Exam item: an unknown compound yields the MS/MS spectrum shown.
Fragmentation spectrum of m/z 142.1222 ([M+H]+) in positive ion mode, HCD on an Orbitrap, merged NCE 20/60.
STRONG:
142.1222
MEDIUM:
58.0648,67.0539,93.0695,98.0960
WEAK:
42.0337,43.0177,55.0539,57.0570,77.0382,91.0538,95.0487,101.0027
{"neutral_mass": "141.1154", "fragments": "98.0960 C6H12N+; 67.0539 C5H7+; 58.0648 C3H8N+", "formula": "C8H15NO", "rdbe": "2", "class": "Alkaloids and derivatives / Tropane alkaloids", "np_class": "Alkaloids; Ornithine alkaloids; Tropane alkaloids", "groups": "alcohol; tertiary amine; piperidine; pyrrolidine", "smiles": "CN1C2CCC1CC(O)C2", "name": "Tropine"}
